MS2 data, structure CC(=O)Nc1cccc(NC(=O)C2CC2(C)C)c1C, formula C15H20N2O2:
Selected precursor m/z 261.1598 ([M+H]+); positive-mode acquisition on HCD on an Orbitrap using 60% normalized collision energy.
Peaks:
41.039 30 C3H5+
43.018 13 C2H3O+
55.018 11 C3H3O+
67.054 13 C5H7+
69.070 36 C5H9+
79.054 33 C6H7+
81.069 18 C6H9+
95.049 10 C6H7O+
97.065 55 C6H9O+
106.065 60 C7H8N+
107.049 11
108.068 30
121.076 8 C7H9N2+
123.092 100 C7H11N2+
124.076 25
